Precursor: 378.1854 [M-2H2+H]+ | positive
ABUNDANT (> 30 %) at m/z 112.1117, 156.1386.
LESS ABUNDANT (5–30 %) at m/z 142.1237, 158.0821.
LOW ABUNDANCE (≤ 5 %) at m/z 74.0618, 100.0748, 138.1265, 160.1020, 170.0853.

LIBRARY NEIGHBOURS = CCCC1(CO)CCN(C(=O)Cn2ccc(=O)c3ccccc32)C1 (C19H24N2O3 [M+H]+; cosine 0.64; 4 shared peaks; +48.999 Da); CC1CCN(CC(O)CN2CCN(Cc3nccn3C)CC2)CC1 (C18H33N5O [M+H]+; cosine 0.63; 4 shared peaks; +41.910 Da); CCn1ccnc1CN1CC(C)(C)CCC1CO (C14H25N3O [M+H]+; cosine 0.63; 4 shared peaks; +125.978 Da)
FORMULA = C19H31N3O3S
FRAGMENTS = 156.1386 C9H18NO+, 142.1237 C8H16NO+, 112.1117 C7H14N+
RDBE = 6
SMILES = C1CN(CC(O)CN2CCC(C)CC2)Cc2cccc(NS(C)(=O)=O)c21
NAME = N-{2-[2-hydroxy-3-(4-methylpiperidin-1-yl)propyl]-1,2,3,4-tetrahydroisoquinolin-5-yl}methanesulfonamide
INSTRUMENT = Bruker timsTOF Pro 2
COLLISION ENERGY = 40 eV
CCS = 195.2
